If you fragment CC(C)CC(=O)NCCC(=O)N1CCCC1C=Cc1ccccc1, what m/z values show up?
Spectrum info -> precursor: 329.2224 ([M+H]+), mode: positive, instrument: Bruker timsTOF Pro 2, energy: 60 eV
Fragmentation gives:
70.0663   2 [C4H8N+]
72.0457   3 [C3H6NO+]
77.0389   4 [C6H5+]
79.0544   4 [C6H7+]
85.0651   7 [C5H9O+]
91.0547   100 [C7H7+]
102.0923   3 [C5H12NO+]
115.0550   59 [C9H7+]
127.0552   5 [C10H7+]
128.0630   22 [C10H8+]
129.0707   46 [C10H9+]
141.0713   3 [C11H9+]
142.0786   10 [C11H10+]
157.1027   3 [C12H13+]
CCS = 189.6
